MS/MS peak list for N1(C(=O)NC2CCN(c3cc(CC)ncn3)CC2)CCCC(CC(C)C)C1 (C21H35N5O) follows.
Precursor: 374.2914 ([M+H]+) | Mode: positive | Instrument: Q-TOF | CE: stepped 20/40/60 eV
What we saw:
233.1409 ... 100 C12H17N4O+ | 374.2919 ... 58 C21H36N5O+ | 190.1347 ... 14 C11H16N3+ | 136.0877 ... 10 C7H10N3+ | 218.1172 ... 3 C11H14N4O+ | 168.1391 ... 2 C10H18NO+
